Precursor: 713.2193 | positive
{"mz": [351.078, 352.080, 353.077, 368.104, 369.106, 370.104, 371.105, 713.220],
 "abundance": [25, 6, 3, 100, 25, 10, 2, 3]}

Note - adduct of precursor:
[2M+Na]+
State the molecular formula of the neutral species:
C17H19N3O3S
Formula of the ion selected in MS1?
C34H38N6NaO6S2+
Instrument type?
Bruker timsTOF Pro 2
Which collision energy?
stepped 20/40/60 eV
CCS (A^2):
247.8
